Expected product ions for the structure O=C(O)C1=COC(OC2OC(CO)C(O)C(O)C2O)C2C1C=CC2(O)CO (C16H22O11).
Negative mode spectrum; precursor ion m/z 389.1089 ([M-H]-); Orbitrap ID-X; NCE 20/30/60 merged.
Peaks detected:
mz,intensity
191.034,100
59.013,93
147.044,87
227.055,59
165.055,54
389.108,50
89.024,41
135.044,36
